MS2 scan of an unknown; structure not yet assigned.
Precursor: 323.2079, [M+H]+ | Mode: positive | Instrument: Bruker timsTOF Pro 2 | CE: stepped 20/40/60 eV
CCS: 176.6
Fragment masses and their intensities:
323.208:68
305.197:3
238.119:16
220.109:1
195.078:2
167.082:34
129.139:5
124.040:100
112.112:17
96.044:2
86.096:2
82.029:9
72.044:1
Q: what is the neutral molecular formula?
C16H26N4O3
Suggested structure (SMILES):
Cc1nc(C(=O)NC(C)C(=O)NCCN2CCCCC2)c(C)o1
